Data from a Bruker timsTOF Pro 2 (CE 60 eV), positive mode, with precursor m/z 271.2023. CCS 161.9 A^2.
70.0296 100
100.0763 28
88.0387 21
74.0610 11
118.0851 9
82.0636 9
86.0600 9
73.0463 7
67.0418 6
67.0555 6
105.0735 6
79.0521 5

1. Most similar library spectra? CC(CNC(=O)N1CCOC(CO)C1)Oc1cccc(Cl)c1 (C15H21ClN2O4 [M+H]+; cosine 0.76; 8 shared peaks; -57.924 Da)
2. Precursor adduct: [M+H]+
3. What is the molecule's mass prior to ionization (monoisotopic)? 270.1943
4. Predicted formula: C14H26N2O3
5. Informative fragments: 100.0763 = methylene-morpholinium
6. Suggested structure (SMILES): CC(C)N(C)C(=O)N1CCOC(COCC2CC2)C1
